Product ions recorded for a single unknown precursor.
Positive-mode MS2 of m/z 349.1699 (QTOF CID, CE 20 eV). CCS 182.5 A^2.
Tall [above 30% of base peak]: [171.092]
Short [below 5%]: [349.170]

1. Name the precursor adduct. [M+H]+
2. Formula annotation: C17H24N4O2S
3. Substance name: N-{1-[(1-methyl-3-phenyl-1H-pyrazol-4-yl)methyl]piperidin-4-yl}methanesulfonamide
4. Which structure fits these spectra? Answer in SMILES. Cn1cc(CN2CCC(NS(C)(=O)=O)CC2)c(-c2ccccc2)n1
